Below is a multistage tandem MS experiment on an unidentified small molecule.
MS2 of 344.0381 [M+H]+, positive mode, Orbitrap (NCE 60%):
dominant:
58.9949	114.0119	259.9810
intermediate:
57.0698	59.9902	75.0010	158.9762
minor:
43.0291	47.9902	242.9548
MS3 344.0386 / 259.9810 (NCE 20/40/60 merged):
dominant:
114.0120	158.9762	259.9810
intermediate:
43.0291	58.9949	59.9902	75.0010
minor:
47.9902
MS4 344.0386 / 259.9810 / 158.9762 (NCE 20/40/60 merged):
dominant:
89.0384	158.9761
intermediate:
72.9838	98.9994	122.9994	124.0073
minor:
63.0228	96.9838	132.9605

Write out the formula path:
C14H16Cl2N3OS+, minus C5H8O gives C9H8Cl2N3S+, minus C2H3N3S gives C7H5Cl2+
{"formula": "C14H15Cl2N3OS", "smiles": "C(C)CCC(=O)Nc1nnc(Cc2ccc(Cl)cc2Cl)s1"}
